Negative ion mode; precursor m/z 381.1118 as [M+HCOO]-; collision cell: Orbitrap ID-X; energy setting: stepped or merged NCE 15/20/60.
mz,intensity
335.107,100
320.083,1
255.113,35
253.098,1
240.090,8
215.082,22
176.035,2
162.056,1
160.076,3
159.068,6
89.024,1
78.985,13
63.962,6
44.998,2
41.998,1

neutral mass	336.1144
candidate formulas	C12H24F3O3PS (0.0 ppm), C17H13FN6O (+0.3 ppm), C18H21ClO4 (+2.3 ppm), C16H20N2O4S (-2.3 ppm), C8H19ClF2N6O4 (+3.5 ppm); 42 CHNOPSFCl formulas within 5 ppm
formula	C16H20N2O4S
fragments	335.107 C16H19N2O4S-, 255.113 C15H15N2O2-, 215.082 C12H11N2O2-
smiles	c1c(C(=O)N2CCC(S(C)(=O)=O)C2)ccc2c1C(C)(C)C(=O)N2
